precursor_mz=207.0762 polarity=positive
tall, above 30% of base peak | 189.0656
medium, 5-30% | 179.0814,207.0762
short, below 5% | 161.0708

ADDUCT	[M+H]+
NEUTRAL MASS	206.0691
CANDIDATE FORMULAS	C8H12F2N2S (0.0 ppm), C10H10N2O3 (-1.1 ppm), C5H11ClN6O (+3.1 ppm)
FORMULA	C10H10N2O3
FRAGMENTS	189.0656 C10H9N2O2+; 179.0814 C9H11N2O2+
NEUTRAL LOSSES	H2O (water) to 189.0656; CO (carbon monoxide) to 179.0814
SMILES	O=C(O)c1cccc(N2CCNC2=O)c1
INSTRUMENT	Orbitrap ID-X
COLLISION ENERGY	NCE 20
